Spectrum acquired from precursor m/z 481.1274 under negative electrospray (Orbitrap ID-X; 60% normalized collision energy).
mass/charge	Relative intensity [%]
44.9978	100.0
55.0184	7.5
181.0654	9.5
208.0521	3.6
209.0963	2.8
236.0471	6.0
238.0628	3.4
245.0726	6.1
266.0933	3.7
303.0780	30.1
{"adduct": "[M+HCOO]-", "formula": "C22H25ClO7", "smiles": "CCOc1ccc(Cc2cc(C34OCC(CO)(O3)C(O)C(O)C4O)ccc2Cl)cc1", "name": "Ertugliflozin"}
